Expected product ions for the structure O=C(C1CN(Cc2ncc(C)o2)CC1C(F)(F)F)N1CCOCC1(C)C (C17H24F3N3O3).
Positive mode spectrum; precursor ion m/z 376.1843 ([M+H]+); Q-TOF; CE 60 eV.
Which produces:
221.090 / 147 [C9H12F3N2O+]; 201.084 / 126;
180.065 / 222; 178.048 / 192 [C7H7F3NO+];
152.069 / 155 [C6H9F3N+]; 150.053 / 999 [C6H7F3N+];
130.047 / 420; 96.046 / 423
